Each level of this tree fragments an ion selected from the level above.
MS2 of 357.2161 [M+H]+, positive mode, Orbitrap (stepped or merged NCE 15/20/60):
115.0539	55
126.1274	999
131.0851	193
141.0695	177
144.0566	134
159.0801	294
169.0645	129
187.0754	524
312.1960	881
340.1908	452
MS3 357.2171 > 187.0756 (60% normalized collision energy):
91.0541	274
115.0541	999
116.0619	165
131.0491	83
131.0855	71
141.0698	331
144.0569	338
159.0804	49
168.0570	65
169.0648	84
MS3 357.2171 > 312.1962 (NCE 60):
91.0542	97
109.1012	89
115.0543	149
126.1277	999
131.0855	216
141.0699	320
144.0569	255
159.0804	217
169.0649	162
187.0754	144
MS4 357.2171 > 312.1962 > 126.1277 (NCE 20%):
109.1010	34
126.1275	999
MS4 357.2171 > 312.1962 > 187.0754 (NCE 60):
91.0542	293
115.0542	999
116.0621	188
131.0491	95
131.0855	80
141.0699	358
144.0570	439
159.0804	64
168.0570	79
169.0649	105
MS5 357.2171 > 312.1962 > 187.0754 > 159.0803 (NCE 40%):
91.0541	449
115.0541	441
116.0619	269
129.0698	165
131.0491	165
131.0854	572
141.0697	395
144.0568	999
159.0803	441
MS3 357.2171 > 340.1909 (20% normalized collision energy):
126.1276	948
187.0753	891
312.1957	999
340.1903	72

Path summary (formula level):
C21H29N2O3+ -(C9H18N2O)-> C12H11O2+
C21H29N2O3+ -(CH3NO)-> C20H26NO2+ -(C12H10O2)-> C8H16N+
C21H29N2O3+ -(CH3NO)-> C20H26NO2+ -(C8H15N)-> C12H11O2+ -(CO)-> C11H11O+
C21H29N2O3+ -(H3N)-> C21H26NO3+
Candidate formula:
C21H28N2O3
What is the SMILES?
CC1(C)CCC(NC(=O)C2CC23CCOc2ccccc23)(C(N)=O)CC1
